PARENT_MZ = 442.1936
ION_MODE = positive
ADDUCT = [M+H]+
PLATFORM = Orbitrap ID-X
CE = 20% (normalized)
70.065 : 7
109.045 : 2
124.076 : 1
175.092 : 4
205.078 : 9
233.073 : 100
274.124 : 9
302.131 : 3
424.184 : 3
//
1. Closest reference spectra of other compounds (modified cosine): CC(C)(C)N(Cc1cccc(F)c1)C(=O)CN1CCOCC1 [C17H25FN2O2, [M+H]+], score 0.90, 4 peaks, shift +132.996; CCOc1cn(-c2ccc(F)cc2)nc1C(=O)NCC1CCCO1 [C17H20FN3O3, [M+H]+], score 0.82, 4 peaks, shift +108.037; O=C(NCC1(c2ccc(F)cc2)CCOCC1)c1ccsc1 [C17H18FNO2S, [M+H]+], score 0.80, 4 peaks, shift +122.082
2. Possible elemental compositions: C24H25F2N3O3 (-0.2 ppm), C21H30Cl2FN5 (+0.2 ppm), C17H30F3N5OS2 (+4.4 ppm); 77 CHNOPSFCl formulas within 5 ppm
3. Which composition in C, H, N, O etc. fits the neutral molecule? C24H25F2N3O3
4. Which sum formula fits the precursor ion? C24H26F2N3O3+
5. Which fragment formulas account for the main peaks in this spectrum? 424.184 C24H24F2N3O2+; 233.073 C12H10FN2O2+; 205.078 C11H10FN2O+; 175.092 C12H12F+; 70.065 C4H8N+
6. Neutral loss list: H2O (water) to 424.184
7. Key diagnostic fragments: 109.045 = fluorobenzyl, 70.065 = pyrrolinium (proline/pyrrolidine immonium)
8. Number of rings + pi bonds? 13
9. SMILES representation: Cc1cc(-c2noc(CCC(=O)N3CCCC3CC(O)c3ccc(F)cc3)n2)ccc1F
